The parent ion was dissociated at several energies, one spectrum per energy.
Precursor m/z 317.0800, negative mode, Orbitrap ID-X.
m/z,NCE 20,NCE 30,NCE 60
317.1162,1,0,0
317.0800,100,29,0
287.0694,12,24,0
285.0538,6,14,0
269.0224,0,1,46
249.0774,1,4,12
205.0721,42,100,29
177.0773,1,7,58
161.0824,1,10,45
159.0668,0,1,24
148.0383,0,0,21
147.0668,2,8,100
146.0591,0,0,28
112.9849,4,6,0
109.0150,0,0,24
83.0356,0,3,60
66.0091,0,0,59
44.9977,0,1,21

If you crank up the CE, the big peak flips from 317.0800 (C15H14ClN4O2-) to 147.0668 (C7H7N4-).
Question: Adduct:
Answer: [M-H]-
Question: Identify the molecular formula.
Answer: C15H15ClN4O2
Question: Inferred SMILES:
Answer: CCC1=C(C(=O)OC)C(c2ccccc2Cl)N2NC=NC2=N1
